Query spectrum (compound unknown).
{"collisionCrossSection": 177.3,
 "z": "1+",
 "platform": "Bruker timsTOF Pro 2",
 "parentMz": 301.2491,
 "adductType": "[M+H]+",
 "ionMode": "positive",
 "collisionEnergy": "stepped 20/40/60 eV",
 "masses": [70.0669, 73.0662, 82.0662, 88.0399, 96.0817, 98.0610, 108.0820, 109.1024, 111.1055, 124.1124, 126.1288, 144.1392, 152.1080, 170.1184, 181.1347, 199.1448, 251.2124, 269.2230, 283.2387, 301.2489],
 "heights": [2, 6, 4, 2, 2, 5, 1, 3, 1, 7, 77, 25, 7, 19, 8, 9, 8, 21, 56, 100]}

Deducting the [M+H]+ adduct from the precursor gives 301.2491 - 1.0073 = 300.2418 Da.
At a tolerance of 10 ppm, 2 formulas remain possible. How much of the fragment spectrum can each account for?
C16H32N2O3 +1.8 ppm, 91%
C14H29FN6 -6.5 ppm, 55%
Since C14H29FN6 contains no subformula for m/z 283.2387, and C16H32N2O3 yields C16H31N2O2+, the latter is preferred.
In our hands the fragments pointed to C16H32N2O3: +1.8 ppm, RDBE 2.
With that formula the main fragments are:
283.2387 C16H31N2O2+, loss of water (H2O)
269.2230 C15H29N2O2+, loss of methanol (CH4O)
251.2124 C15H27N2O+, loss of CH6O2
199.1448 C10H19N2O2+, loss of C6H14O
170.1184 C9H16NO2+, loss of C7H17NO
144.1392 C8H18NO+, loss of C8H15NO2
126.1288 C8H16N+, loss of C8H17NO3
ID: COC(CNC(=O)N1CC(C)(C)OC(C)(C)C1)C(C)(C)C  FORMULA: C16H32N2O3
